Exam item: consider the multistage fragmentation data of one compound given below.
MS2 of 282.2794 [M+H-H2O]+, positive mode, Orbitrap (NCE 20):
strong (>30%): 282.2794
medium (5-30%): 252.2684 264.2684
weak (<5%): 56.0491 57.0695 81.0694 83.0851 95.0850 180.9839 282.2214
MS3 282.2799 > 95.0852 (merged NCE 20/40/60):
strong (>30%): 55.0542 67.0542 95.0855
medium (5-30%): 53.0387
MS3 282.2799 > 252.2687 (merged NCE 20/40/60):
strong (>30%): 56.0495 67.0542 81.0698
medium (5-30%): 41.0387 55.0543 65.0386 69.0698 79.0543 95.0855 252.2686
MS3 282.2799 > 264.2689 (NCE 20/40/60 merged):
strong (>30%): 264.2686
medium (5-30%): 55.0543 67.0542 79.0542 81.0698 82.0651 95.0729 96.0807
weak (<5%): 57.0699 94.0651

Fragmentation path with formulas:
C18H36NO+ -(C11H25NO)-> C7H11+
C18H36NO+ -(CH2O)-> C17H34N+
C18H36NO+ -(H2O)-> C18H34N+
From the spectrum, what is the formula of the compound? C18H37NO2. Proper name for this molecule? sphingosine. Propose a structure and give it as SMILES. CCCCCCCCCCCCCC=CC(O)C(N)CO. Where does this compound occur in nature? Homo sapiens.
